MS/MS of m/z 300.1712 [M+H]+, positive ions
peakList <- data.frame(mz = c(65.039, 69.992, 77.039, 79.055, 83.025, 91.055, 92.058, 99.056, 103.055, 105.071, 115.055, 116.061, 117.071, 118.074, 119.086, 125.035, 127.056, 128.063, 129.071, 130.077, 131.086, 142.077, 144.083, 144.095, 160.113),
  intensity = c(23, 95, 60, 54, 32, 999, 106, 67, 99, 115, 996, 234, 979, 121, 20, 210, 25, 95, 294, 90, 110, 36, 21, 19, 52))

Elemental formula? C17H21N3O2
Write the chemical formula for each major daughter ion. 131.086 C10H11+; 129.071 C10H9+; 125.035 C5H5N2O2+; 117.071 C9H9+; 115.055 C9H7+; 105.071 C8H9+; 103.055 C8H7+; 91.055 C7H7+
Suggested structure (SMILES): Cc1cc(NC(=O)N2CCC(c3ccccc3)C2(C)C)no1
MS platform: Bruker timsTOF Pro 2
Collision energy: 60 eV
Collision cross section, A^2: 171.6
